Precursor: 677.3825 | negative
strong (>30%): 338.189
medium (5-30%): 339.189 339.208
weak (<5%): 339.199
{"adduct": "[2M-H]-", "formula": "C20H25N3O2", "rdbe": "10", "instrument": "Bruker timsTOF Pro 2", "collision_energy": "40 eV", "ccs": "267.0"}
